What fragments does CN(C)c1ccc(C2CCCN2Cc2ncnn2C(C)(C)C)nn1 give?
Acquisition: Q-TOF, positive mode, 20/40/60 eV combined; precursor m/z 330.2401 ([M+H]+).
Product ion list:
mz[330.240]=87 "C17H28N7+" / mz[274.178]=93 "C13H20N7+" / mz[205.146]=96 "C11H17N4+" / mz[177.117]=29 / mz[176.119]=100 "C10H14N3+" / mz[174.103]=27 "C10H12N3+" / mz[164.119]=54 "C9H14N3+" / mz[151.099]=33 "C7H11N4+"
CCS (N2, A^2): 182.5
